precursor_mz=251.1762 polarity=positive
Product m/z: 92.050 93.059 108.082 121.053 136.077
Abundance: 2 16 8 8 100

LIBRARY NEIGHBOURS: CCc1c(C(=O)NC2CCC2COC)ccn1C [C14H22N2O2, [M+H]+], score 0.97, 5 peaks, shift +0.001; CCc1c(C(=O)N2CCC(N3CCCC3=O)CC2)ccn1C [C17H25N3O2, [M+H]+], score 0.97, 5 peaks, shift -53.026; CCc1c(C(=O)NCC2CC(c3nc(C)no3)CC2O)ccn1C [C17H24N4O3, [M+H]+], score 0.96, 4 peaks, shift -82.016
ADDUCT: [M+H]+
NEUTRAL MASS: 250.1681
CANDIDATE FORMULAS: C7H22N8S (+0.4 ppm), C11H23FN2O3 (-1.4 ppm), C14H22N2O2 (+3.2 ppm), C12H27O3P (-3.4 ppm), C13H27ClO2 (-4.1 ppm); 7 CHNOPSFCl formulas within 10 ppm
FORMULA: C14H22N2O2
FRAGMENTS: 136.077 C8H10NO+, 108.082 C7H10N+, 93.059 C6H7N+
SMILES: CCc1c(C(=O)NCC2CCCC2O)ccn1C
INSTRUMENT: Bruker timsTOF Pro 2
COLLISION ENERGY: 20/40/60 eV combined
